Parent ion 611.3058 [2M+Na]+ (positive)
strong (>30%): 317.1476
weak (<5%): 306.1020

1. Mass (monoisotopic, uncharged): 294.1580
2. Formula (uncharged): C15H22N2O4
3. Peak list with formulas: 317.1476 C15H22N2NaO4+
4. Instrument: Bruker timsTOF Pro 2
5. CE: 20 eV
6. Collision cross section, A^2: 236.8
